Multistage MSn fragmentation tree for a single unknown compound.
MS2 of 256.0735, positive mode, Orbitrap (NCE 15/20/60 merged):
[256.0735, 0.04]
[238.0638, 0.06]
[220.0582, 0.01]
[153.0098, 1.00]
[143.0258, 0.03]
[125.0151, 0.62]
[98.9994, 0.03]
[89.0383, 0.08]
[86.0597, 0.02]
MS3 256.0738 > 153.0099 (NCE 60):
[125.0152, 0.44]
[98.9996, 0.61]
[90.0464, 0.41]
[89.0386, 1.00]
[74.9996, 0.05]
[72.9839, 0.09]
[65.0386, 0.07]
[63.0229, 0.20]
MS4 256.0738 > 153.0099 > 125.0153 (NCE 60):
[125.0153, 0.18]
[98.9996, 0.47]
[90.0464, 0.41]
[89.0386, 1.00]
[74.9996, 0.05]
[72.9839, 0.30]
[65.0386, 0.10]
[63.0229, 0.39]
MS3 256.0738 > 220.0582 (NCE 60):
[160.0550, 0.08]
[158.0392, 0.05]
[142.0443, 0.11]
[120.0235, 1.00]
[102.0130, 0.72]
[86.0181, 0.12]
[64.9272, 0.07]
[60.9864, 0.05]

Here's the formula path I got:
C12H15ClNO3+ -(C4H9NO2)-> C8H6ClO+ -(CO)-> C7H6Cl+
Adduct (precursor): [M+H]+
Elemental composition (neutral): C12H14ClNO3
Elucidated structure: Cc1cc(Cl)ccc1C(=O)NC(C)CC(=O)O
